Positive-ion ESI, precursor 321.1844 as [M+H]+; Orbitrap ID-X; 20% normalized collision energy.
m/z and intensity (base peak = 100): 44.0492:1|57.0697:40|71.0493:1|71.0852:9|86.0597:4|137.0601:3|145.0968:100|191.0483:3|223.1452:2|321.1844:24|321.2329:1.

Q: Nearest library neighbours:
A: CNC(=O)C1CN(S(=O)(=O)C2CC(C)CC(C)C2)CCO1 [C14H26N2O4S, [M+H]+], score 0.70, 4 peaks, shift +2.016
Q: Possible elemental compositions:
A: C14H28N2O4S (+0.5 ppm), C15H21FN6O (+3.2 ppm), C9H23F3N6O3 (-3.9 ppm), C15H29FN2S2 (+4.7 ppm); 15 CHNOPSFCl formulas within 5 ppm
Q: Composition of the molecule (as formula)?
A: C14H28N2O4S
Q: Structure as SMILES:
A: CNC(=O)C1CN(S(=O)(=O)CC(C(C)C)C(C)C)CCO1
